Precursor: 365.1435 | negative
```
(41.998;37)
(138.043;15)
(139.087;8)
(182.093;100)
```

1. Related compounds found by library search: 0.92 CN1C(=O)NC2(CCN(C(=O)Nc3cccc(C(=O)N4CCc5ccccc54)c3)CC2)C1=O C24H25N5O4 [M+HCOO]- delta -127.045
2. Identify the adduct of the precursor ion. [M-H]-
3. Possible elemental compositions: C10H26ClF2N6O2P (-1.0 ppm), C17H20F2N4O3 (+1.2 ppm), C17H28F2O2S2 (+2.5 ppm), C14H27ClF4N2S (-3.2 ppm), C20H19FN4O2 (+4.3 ppm); 41 CHNOPSFCl formulas within 5 ppm
4. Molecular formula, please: C17H20F2N4O3
5. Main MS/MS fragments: 182.093 C8H12N3O2-; 138.043 C6H6N2O2-; 41.998 CNO-
6. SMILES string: CC(NC(=O)N1CCC2(CC1)NC(=O)N(C)C2=O)c1cccc(F)c1F
7. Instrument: Orbitrap ID-X
8. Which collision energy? NCE 60
